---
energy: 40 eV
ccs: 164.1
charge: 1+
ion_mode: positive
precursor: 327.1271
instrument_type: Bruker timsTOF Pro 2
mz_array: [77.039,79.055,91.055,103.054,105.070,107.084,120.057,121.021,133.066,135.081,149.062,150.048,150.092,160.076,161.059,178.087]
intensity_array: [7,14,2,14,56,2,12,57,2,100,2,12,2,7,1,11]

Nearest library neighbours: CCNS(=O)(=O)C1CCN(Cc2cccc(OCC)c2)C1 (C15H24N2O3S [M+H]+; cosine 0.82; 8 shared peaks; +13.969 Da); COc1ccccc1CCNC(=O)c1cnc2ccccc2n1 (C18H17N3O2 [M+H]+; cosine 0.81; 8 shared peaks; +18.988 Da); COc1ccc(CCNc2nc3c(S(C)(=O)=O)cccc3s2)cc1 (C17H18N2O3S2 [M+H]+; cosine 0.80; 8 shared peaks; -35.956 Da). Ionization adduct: [M+H]+. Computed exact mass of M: 326.1190. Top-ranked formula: C14H16F2N4O3. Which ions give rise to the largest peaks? 178.087 C10H12NO2+, 160.076 C10H10NO+, 150.048 C4H6F2N3O+, 121.021 C3H3F2N2O+, 105.070 C8H9+, 103.054 C8H7+, 79.055 C6H7+, 77.039 C6H5+. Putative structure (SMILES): COc1cccc(CCNC(=O)NCc2nc(C(F)F)no2)c1.
